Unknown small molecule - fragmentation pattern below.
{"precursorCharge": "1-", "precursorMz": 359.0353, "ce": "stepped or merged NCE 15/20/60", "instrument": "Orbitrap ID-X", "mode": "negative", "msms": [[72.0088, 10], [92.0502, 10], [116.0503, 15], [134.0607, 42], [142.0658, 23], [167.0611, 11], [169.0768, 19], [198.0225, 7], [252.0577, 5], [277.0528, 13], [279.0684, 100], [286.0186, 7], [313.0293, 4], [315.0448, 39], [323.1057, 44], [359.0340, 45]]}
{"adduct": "[M-H]-", "formula": "C18H14Cl2N2O2", "smiles": "O=C(O)C1Cc2c([nH]c3ccccc23)C(c2ccc(Cl)cc2Cl)N1", "name": "GNF-Pf-4188"}
